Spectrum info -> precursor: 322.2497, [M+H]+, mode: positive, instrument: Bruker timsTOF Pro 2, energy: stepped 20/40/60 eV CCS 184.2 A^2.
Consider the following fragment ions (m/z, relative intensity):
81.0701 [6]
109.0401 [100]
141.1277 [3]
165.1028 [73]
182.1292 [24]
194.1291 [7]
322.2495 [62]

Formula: C18H31N3O2
Smiles: CCC(C)n1nc(C(=O)NCC2CCCOC2C(C)C)cc1C
